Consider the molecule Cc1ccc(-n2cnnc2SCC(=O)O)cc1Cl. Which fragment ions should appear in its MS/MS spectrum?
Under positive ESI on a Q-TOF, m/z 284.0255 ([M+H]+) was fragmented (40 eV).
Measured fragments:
145.076:43
175.044:37
176.026:31
179.037:47
180.044:44
183.999:100
194.049:31
202.044:51
203.051:72
205.041:22
211.010:23
224.005:87
238.020:71
